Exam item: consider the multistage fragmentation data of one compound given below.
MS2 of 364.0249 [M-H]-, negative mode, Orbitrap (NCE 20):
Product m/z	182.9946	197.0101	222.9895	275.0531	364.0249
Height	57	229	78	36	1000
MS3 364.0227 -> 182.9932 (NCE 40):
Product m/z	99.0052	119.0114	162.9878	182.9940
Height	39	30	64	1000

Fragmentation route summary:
C14H11Cl2F3N3O- -(C9H8ClNO)-> C5H3ClF3N2-
FORMULA: C14H12Cl2F3N3O
SMILES: Cc1cccc(NC(=O)Cn2nc(C(F)(F)F)c(Cl)c2C)c1Cl
NAME: N-(2-chloro-3-methylphenyl)-2-[4-chloro-5-methyl-3-(trifluoromethyl)-1H-pyrazol-1-yl]acetamide
